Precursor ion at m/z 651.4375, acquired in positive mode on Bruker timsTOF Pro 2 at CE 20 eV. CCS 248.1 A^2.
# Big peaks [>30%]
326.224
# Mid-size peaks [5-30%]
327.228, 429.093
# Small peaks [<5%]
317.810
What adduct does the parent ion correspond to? [2M+H]+. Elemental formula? C20H27N3O. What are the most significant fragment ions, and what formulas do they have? 326.224 C20H28N3O+.
